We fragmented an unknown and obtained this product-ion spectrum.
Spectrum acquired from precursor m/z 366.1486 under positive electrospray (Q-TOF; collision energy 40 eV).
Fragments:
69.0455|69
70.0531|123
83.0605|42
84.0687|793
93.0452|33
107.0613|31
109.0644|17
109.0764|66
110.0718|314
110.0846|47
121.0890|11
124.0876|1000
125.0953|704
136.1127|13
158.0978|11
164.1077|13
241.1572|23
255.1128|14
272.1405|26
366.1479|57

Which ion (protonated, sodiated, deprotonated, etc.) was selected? [M+H]+. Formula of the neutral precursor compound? C17H23N3O4S. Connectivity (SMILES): c1(CC(=O)O)c(C)cc(C)c(S(=O)(=O)Nc2cn(C)nc2CC)c1C.
